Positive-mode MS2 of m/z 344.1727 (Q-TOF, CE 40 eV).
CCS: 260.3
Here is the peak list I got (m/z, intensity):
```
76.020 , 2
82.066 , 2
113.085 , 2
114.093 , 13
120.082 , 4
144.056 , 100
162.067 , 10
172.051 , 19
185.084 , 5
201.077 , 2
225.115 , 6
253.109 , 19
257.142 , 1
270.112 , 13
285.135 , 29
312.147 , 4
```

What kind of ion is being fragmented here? [M+H]+
Which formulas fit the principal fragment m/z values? 285.135 C15H17N4O2+; 253.109 C14H13N4O+; 144.056 C8H6N3+
Which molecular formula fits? C17H21N5O3
Deduced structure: n1(-c2ccnc(C(=O)N3CCCC3(COC)C(=O)NC)c2)cccn1
Name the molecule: 2-(methoxymethyl)-N-methyl-1-[4-(1H-pyrazol-1-yl)pyridine-2-carbonyl]pyrrolidine-2-carboxamide
